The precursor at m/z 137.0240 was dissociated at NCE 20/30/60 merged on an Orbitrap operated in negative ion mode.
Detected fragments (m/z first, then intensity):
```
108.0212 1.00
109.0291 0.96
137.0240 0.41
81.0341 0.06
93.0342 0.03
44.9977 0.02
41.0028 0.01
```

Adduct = [M-H]-
Neutral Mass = 138.0317
Formula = C7H6O3
Precursor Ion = C7H5O3-
Rdbe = 5
Class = Organic oxygen compounds > Organooxygen compounds > Carbonyl compounds
Smiles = O=Cc1cc(O)ccc1O
Name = 2,5-Dihydroxybenzaldehyde
Reported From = Penicillium griseofulvum, Homo sapiens, Penicillium urticae and others
